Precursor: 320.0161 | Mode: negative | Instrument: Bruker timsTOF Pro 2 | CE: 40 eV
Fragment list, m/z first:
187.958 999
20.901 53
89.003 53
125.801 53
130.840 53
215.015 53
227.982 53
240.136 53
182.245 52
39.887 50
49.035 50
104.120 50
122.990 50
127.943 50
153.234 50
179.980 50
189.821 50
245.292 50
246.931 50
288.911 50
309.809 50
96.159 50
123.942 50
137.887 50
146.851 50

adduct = [M-H]-
formula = C12H13ClFNO4S
fragments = 187.958 C6H3ClNO2S-
smiles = C1CN(S(=O)(=O)c2c(F)cccc2Cl)CCC1C(=O)O
